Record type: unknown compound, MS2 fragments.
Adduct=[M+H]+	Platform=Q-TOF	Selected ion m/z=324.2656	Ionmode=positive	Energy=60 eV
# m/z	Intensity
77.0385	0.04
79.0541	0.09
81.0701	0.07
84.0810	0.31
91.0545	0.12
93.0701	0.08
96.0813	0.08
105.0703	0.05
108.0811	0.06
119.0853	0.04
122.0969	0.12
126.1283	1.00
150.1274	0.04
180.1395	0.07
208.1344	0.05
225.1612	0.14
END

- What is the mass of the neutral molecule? 323.2573
- Precursor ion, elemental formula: C18H34N3O2+
- Which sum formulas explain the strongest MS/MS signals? 225.1612 C12H21N2O2+; 126.1283 C8H16N+; 122.0969 C8H12N+; 91.0545 C7H7+; 84.0810 C5H10N+
- Determine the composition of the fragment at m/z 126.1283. C8H16N+
- How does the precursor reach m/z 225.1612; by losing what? C6H13N
- Diagnostic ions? 84.0810 = tetrahydropyridinium (piperidine type)
- Formula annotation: C18H33N3O2
- Rings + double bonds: 4
- Substructures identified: amide; tertiary amine; piperidine
- SMILES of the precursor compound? C1CN(CCN2CCC(C3OCCC3C(N)=O)CC2)CCC1C
